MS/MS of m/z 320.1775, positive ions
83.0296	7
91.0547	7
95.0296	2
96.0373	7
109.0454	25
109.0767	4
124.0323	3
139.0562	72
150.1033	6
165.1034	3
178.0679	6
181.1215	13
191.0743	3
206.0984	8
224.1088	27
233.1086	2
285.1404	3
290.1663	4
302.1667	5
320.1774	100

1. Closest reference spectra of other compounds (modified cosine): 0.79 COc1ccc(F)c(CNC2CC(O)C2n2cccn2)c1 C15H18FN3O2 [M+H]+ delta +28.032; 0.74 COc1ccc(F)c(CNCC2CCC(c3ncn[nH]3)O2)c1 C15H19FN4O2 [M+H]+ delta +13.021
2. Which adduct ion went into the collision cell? [M+H]+
3. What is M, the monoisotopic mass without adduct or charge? 319.1696
4. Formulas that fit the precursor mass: C17H22FN3O2 (+1.9 ppm), C10H19F2N9O (+6.8 ppm), C14H26FN3O2S (-8.6 ppm); 21 CHNOPSFCl formulas within 10 ppm
5. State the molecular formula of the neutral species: C17H22FN3O2
6. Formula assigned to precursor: C17H23FN3O2+
7. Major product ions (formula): 224.1088 C12H15FNO2+; 139.0562 C8H8FO+; 109.0454 C7H6F+
8. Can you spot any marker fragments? 109.0454 = fluorobenzyl; 91.0547 = benzyl/tropylium
9. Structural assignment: COc1cc(F)cc(CNC2CCOC2c2cn(C)nc2C)c1
10. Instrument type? Bruker timsTOF Pro 2
11. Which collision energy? 20/40/60 eV combined
12. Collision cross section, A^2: 179.8
